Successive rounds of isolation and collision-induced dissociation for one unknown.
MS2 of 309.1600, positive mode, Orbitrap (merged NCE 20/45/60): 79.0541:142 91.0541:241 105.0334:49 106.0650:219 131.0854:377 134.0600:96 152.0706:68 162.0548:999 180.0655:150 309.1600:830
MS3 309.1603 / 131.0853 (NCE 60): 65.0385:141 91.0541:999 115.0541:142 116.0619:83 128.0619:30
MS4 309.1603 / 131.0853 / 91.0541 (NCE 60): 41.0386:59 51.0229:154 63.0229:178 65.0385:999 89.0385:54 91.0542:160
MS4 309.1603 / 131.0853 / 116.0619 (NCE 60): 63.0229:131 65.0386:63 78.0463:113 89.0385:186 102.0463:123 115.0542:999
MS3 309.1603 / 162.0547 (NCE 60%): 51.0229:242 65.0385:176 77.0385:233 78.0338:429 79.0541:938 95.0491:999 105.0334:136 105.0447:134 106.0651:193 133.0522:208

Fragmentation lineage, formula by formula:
C19H21N2O2+, minus C9H10N2O2 gives C10H11+, minus C3H4 gives C7H7+
C19H21N2O2+, minus C9H10N2O2 gives C10H11+, minus CH3 gives C9H8+
C19H21N2O2+, minus C10H13N gives C9H8NO2+
ADDUCT	[M+H]+
FORMULA	C19H20N2O2
SMILES	O=C(c1cccc2c1OCCN2)N1CCC(c2ccccc2)C1
